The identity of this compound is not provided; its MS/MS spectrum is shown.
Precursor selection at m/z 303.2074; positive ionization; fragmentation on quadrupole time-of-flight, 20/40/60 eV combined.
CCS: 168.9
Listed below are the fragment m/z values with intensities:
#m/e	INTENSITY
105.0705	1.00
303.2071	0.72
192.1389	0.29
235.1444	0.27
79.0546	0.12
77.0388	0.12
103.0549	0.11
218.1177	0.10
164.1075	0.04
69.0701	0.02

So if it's [M+H]+, the molecule itself is 303.2074 - 1.0073 = 302.2001 Da.
Of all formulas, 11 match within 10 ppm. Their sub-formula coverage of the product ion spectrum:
C11H26N8S 0.0 ppm, 95%
C18H26N2O2 +2.3 ppm, 100%
C13H27ClN6 +5.1 ppm, 41%
C11H23FN8O +7.4 ppm, 95%
C13H24F2N6 -9.7 ppm, 77%
Result: C18H26N2O2 explains the most MS/MS signal at +2.3 ppm, RDBE 7.
Fragment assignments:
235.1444 C13H19N2O2+, loss of C5H8
192.1389 C12H18NO+, loss of C6H9NO
105.0705 C8H9+, loss of C10H18N2O2
79.0546 C6H7+, loss of C12H20N2O2
77.0388 C6H5+, loss of C12H22N2O2; phenyl
Observed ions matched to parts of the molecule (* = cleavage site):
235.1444 *NC(=O)N(CCc1ccccc1)C1CCOC1
192.1389 *N(CCc1ccccc1)C1CCOC1
105.0705 *CCc1ccccc1
79.0546 *c1ccccc1
Formula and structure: C18H26N2O2; CC(NC(=O)N(CCc1ccccc1)C1CCOC1)C1CC1
Because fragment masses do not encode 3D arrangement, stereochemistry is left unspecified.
